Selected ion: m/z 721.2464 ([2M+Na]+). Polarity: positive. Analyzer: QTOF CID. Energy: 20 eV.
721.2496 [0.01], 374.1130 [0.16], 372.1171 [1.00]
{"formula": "C17H23N3OS2"}
